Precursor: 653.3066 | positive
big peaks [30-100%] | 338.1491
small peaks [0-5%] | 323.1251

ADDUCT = [2M+Na]+
FORMULA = C17H21N3O3
SMILES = CCNC(=O)C(C)NC(=O)c1c[nH]cc1-c1ccccc1OC
INSTRUMENT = Bruker timsTOF Pro 2
COLLISION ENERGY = 60 eV
CCS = 256.6
